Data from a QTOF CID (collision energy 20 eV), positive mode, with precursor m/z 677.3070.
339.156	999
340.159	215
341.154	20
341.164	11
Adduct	[2M+H]+
Neutral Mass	338.1491
Formula	C17H18N6O2
Fragments	339.156 C17H19N6O2+
